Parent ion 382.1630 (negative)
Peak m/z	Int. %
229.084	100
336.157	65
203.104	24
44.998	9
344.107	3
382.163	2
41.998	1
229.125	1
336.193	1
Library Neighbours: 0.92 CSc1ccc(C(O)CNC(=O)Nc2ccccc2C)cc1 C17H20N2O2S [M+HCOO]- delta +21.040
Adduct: [M+HCOO]-
Neutral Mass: 337.1651
Formula: C17H19N7O
Precursor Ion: C18H20N7O3-
Fragments: 336.157 C17H18N7O-; 229.084 C10H9N6O-; 203.104 C9H11N6-
Neutral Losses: CH2O2 (formic acid from the adduct) to 336.157
Smiles: Cc1ccc(NC(=O)NCCNc2ccc(-n3cccn3)nn2)cc1
Name: 1-(2-((6-(1H-pyrazol-1-yl)pyridazin-3-yl)amino)ethyl)-3-(p-tolyl)urea
Instrument: Orbitrap ID-X
Collision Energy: NCE 15%
